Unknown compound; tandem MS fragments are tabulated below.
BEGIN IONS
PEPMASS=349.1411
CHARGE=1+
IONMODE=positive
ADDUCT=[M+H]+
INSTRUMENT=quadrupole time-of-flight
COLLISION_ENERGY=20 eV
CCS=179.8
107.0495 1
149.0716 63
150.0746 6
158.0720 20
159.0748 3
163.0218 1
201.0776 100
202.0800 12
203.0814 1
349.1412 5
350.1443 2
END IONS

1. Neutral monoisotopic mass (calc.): 348.1335
2. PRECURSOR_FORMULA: C18H17N6O2+
3. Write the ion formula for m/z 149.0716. C8H9N2O+
4. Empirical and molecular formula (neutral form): C18H16N6O2
5. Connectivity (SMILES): COc1cccc(-c2noc(NCc3cccc(-c4nnc[nH]4)c3)n2)c1
